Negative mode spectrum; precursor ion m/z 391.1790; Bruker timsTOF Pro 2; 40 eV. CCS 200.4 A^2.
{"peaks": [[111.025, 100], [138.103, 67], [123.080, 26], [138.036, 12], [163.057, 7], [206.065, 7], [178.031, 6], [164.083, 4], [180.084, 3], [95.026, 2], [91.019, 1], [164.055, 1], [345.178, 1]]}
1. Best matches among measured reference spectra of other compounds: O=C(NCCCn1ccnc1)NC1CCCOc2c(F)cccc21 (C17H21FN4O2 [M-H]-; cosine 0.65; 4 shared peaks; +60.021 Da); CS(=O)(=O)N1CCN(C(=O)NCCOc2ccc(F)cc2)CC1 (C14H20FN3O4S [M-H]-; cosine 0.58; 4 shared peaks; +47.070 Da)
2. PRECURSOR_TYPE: [M+HCOO]-
3. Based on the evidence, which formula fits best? C18H23FN4O2
4. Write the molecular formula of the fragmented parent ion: C19H24FN4O4-
5. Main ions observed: 180.084 C10H11FNO-; 178.031 C9H5FNO2-; 164.083 C8H10N3O-; 163.057 C10H8FO-; 138.103 C7H12N3-; 138.036 C7H5FNO-; 111.025 C6H4FO-
6. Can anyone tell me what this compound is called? 1-(8-fluoro-2,3,4,5-tetrahydro-1-benzoxepin-5-yl)-3-[1-methyl-3-(propan-2-yl)-1H-pyrazol-4-yl]urea
7. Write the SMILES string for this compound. CC(C)c1nn(C)cc1NC(=O)NC1CCCOc2cc(F)ccc21
